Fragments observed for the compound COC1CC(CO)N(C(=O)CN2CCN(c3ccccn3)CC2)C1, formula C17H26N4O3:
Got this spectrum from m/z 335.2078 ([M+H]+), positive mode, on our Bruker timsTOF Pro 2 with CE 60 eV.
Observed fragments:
+++, above 30% of base peak: m/z 78.035,121.077,147.093
++, 5-30%: m/z 82.066,94.066,95.062,119.062,131.062,132.069,145.077
+, below 5%: m/z 105.046,107.061
CCS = 183.8
